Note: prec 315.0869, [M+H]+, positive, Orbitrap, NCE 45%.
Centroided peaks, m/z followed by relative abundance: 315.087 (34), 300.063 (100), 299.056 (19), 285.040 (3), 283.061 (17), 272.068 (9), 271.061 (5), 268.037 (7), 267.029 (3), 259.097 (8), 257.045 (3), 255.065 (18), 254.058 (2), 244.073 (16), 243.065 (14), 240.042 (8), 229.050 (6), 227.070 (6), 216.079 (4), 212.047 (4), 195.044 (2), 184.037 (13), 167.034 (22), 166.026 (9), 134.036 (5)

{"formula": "C17H14O6", "name": "Odoratin", "smiles": "c1c(-c2coc3cc(O)c(OC)cc3c2=O)ccc(OC)c1O", "main_family": "Fabaceae"}
